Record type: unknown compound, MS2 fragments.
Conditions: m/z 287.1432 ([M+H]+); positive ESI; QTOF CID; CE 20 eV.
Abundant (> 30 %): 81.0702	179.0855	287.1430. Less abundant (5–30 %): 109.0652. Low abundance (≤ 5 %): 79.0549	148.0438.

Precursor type [M+H]+; M(neutral) = 287.1432 - 1.0073 = 286.1359 Da.
27 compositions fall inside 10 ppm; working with C13H22N2O3S (+2.8 ppm; RDBE 4).
Fragment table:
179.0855 C6H15N2O2S+, loss of C7H8O
109.0652 C7H9O+, loss of C6H14N2O2S
81.0702 C6H9+, loss of C7H14N2O3S
79.0549 C6H7+, loss of C7H16N2O3S
Cleaved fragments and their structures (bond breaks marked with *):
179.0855 *N(C)C1CCN(S(C)(=O)=O)C1
109.0652 *C(=O)C1CC1C1CC1
81.0702 *C1CC1C1CC1
79.0549 *C1CC1C1CC1
Our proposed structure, CN(C(=O)C1CC1C1CC1)C1CCN(S(C)(=O)=O)C1, matches the formula C13H22N2O3S.
